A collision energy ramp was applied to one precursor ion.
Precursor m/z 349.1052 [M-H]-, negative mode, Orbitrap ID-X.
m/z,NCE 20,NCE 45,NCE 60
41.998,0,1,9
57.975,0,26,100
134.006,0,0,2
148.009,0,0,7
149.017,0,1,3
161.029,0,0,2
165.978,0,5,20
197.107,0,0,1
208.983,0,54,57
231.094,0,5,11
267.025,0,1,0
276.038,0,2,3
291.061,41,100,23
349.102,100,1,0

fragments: 208.983 C8H5N2OS2-
formula: C17H22N2O2S2
smiles: CC1(C)Cc2c(sc3[nH]c(=S)n(C4CCCCC4)c(=O)c23)CO1
name: 3-cyclohexyl-6,6-dimethyl-2-thioxo-1,2,3,5,6,8-hexahydro-4H-pyrano[4',3':4,5]thieno[2,3-d]pyrimidin-4-one
